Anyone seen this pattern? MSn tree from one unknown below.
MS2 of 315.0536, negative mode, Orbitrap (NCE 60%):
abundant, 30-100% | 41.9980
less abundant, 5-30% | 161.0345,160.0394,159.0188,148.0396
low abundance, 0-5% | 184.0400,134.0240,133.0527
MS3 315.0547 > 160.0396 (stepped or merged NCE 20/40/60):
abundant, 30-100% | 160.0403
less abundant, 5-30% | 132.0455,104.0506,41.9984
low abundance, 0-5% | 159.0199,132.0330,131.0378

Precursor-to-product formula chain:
C16H12ClN2O3- -(C7H6ClNO)-> C9H6NO2-
{"adduct": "[M-H]-", "formula": "C16H13ClN2O3", "smiles": "O=C(Nc1ccc2c(c1)C(=O)NCCO2)c1cccc(Cl)c1"}
